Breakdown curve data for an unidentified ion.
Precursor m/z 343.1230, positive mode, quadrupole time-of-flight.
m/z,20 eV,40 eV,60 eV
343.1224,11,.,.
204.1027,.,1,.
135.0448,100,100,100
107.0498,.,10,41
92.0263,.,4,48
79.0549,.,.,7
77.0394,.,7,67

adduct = [M+H]+
formula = C17H18N4O2S
smiles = c1(N2CCN(C(=O)c3ccc(OC)cc3)CC2)snc(C)c1C#N
